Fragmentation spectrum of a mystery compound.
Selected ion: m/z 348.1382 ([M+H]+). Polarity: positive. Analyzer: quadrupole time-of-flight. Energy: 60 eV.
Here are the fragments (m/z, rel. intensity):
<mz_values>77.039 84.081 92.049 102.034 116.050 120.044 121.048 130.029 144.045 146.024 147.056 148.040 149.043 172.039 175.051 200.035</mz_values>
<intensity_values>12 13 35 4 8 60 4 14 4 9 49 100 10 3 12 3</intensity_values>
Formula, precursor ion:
C17H22N3O3S+
Give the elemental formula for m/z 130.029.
C8H4NO+
Neutral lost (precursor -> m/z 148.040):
C9H16N2OS
Suggest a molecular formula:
C17H21N3O3S
Structural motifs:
amide, lactam, thioether, benzene ring, piperidine
Candidate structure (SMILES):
CSC1CCN(C(=O)CC2NC(=O)c3ccccc3NC2=O)CC1
